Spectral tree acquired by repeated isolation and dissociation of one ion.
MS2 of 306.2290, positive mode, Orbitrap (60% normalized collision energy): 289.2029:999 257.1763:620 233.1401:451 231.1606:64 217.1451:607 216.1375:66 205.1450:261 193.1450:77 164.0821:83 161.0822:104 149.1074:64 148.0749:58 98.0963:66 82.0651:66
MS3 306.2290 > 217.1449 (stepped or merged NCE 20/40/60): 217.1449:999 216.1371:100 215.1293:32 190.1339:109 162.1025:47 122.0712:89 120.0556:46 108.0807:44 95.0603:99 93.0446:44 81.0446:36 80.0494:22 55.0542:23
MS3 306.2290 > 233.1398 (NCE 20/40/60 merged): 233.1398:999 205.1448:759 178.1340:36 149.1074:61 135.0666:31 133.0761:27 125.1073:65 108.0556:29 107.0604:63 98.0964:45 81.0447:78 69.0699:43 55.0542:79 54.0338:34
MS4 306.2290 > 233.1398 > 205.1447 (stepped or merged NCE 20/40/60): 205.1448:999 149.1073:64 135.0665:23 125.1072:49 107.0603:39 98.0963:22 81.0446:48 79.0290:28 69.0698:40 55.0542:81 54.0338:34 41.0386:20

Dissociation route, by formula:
C16H28N5O+ -(C4H11NO)-> C12H17N4+
C16H28N5O+ -(C4H11N)-> C12H17N4O+ -(CO)-> C11H17N4+
1. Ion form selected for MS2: [M+H]+
2. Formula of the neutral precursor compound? C16H27N5O
3. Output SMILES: COC1CC(CN)N(c2cc(N3CCC(C)CC3)ncn2)C1
4. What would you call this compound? 1-[(2S,4S)-4-methoxy-1-[6-(4-methylpiperidin-1-yl)pyrimidin-4-yl]pyrrolidin-2-yl]methanamine
